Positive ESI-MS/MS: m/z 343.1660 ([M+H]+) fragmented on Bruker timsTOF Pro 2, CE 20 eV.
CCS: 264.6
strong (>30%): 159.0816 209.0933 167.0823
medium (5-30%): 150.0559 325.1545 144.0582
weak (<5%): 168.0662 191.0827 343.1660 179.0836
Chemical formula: C19H22N2O4. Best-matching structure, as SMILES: COc1cccc(C2CC(O)CN2C(=O)c2coc(CC3CC3)n2)c1.
